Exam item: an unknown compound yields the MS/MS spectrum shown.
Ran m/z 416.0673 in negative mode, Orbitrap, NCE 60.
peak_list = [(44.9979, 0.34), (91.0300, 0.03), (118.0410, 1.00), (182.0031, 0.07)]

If [M+HCOO]- is correct, the neutral compound is 416.0673 - 44.9982 = 371.0691 Da.
Elemental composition C16H13N5O4S (+0.7 ppm, RDBE 13), picked from 77 formulas within 5 ppm.
Here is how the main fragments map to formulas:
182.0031 C6H4N3O2S-, loss of C11H10N2O4
118.0410 C6H4N3-, loss of C11H10N2O6S
We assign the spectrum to N-(CYANOMETHYL)-N-(2,3-DIHYDRO-1,4-BENZODIOXIN-6-YL)-[1,2,4]TRIAZOLO[4,3-A]PYRIDINE-6-SULFONAMIDE, formula C16H13N5O4S, SMILES N#CCN(c1ccc2c(c1)OCCO2)S(=O)(=O)c1ccc2nncn2c1.
